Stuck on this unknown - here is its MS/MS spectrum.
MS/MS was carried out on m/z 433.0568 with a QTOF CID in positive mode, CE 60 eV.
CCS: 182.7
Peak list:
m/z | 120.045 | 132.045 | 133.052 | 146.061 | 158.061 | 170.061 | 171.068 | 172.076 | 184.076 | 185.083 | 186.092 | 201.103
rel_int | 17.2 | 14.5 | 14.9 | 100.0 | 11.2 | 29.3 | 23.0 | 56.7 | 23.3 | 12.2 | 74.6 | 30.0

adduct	[M+H]+
formula	C20H18BrFN2O3
smiles	O=C(COc1ccc(Br)cc1F)N1CCCC(c2nc3ccccc3o2)C1
